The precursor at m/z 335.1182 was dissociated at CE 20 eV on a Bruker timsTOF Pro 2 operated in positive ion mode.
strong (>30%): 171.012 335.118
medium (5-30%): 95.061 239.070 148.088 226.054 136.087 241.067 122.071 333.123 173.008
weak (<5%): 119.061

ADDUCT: [M+H]+
NEUTRAL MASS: 334.1100
FORMULA: C15H18N4O3S
PRECURSOR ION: C15H19N4O3S+
FRAGMENTS: 226.054 C10H12NO3S+, 171.012 C7H7O3S+, 148.088 C8H10N3+, 136.087 C7H10N3+, 122.071 C6H8N3+, 119.061 C7H7N2+, 95.061 C5H7N2+
GROUPS: methoxy, secondary amine, sulfonamide, benzene ring, pyrimidine
SMILES: COc1ccc(S(=O)(=O)N2CC(NCc3cncnc3)C2)cc1
